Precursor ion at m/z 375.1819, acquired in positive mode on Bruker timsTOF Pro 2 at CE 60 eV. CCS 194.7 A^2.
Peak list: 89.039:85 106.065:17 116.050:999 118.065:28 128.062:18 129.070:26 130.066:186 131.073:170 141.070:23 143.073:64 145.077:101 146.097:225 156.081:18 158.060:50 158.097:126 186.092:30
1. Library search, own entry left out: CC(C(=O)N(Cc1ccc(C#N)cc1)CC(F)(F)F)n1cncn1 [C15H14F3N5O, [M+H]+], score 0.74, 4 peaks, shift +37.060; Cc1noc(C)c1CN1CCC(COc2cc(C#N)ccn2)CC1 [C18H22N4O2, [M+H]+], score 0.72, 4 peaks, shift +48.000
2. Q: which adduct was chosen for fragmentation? [M+H]+
3. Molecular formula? C22H22N4O2
4. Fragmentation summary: 158.097 C11H12N+, 146.097 C10H12N+, 145.077 C9H9N2+, 143.073 C10H9N+, 131.073 C9H9N+, 130.066 C9H8N+, 116.050 C8H6N+, 89.039 C7H5+
5. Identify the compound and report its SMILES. N#Cc1cccc(CNC(=O)CN2CC(=O)Nc3cccc4c3C2CCC4)c1
